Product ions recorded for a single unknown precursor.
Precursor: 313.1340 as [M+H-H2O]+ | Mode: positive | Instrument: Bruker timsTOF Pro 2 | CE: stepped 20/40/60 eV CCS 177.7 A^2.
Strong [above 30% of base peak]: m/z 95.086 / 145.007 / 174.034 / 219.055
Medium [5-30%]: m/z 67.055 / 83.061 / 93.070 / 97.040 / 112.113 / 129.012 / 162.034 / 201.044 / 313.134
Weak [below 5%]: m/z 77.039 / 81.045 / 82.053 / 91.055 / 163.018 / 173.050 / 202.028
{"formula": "C13H22N4O4S", "smiles": "Cn1cc(S(=O)(=O)NCC(=O)NCC2(O)CCCCC2)cn1", "name": "N-[(1-hydroxycyclohexyl)methyl]-2-(1-methyl-1H-pyrazole-4-sulfonamido)acetamide"}
